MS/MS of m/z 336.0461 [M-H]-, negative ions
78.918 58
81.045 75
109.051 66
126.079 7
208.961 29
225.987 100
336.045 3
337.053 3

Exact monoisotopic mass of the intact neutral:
337.0538
Molecular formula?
C13H16BrN5O
Which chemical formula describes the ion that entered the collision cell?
C13H15BrN5O-
What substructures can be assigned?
amide, benzene ring, aryl bromide
Give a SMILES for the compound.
CC(C)(NC(=O)CCc1ccc(Br)cc1)c1nnn[nH]1
Instrument:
Bruker timsTOF Pro 2
CE:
40 eV
CCS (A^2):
189.3
